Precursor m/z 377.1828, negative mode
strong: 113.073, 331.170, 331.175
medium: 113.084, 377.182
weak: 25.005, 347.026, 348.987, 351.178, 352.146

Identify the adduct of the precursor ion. [M+HCOO]-
Candidate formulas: C17H24N4O3 (-0.7 ppm), C12H25ClN8O (+1.8 ppm), C10H24N10OS (-2.8 ppm), C11H26F2N4O5 (-7.6 ppm), C9H25FN6O6 (+7.9 ppm); 25 CHNOPSFCl formulas within 10 ppm
Deduce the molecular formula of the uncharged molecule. C17H24N4O3
Formula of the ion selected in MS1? C18H25N4O5-
Equivalents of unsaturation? 8
Molecular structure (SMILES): NC(=O)C1CCN(C(=O)NCc2cccnc2OC2CCCC2)C1
MS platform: Bruker timsTOF Pro 2
Energy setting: 20 eV
Collision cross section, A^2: 194.3
